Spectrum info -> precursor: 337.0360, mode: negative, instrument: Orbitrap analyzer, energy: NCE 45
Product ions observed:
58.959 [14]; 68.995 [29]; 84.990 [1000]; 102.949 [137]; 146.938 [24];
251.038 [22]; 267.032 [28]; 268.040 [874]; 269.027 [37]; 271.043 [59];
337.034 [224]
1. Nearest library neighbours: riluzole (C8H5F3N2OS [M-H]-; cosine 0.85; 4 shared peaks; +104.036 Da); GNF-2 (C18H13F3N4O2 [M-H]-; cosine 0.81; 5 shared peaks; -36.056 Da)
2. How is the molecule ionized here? [M-H]-
3. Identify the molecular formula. C16H10ClF3N2O
4. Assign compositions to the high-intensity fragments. 271.043 C15H9ClFN2-, 84.990 CF3O-
5. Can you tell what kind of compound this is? Quinolines and derivatives / Aminoquinolines and derivatives
6. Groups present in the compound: aniline nitrogen; benzene ring; pyridine; trifluoromethyl; aryl chloride
7. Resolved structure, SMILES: c1cc(OC(F)(F)F)ccc1Nc1ccc2cccc(Cl)c2n1
